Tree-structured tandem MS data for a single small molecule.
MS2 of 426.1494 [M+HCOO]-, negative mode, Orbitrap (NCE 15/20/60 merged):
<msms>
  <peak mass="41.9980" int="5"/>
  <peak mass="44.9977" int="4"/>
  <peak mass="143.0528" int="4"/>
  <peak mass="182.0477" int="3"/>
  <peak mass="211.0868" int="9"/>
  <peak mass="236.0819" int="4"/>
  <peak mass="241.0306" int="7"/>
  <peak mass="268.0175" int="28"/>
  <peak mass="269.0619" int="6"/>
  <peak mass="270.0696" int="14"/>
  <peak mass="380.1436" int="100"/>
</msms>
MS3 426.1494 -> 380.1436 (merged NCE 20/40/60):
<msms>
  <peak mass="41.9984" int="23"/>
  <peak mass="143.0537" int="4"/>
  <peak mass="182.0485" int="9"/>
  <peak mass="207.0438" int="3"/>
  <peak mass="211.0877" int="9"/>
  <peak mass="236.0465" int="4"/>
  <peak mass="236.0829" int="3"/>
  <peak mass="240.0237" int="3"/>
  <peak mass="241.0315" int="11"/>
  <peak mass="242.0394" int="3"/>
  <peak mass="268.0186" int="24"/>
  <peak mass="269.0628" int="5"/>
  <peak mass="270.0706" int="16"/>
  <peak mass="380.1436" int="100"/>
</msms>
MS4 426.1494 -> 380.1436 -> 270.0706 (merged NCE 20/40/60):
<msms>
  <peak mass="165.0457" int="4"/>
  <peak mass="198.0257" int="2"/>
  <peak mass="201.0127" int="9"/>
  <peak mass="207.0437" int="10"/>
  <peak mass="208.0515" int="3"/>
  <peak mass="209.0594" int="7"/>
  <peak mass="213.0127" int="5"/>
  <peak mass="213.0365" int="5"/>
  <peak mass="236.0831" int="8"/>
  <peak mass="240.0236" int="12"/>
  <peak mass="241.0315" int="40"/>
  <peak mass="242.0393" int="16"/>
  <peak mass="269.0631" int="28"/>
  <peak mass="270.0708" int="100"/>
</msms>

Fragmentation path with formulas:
C22H24N3O4S- -(CH2O2)-> C21H22N3O2S- -(C7H10O)-> C14H12N3OS-
Question: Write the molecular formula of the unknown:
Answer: C21H23N3O2S
Question: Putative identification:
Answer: N-(6-ETHYL-5-OXO-5,6-DIHYDROPYRIDO[2,3-B][1,5]BENZOTHIAZEPIN-9-YL)CYCLOHEXANECARBOXAMIDE
Question: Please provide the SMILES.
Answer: CCN1C(=O)c2cccnc2Sc2cc(NC(=O)C3CCCCC3)ccc21
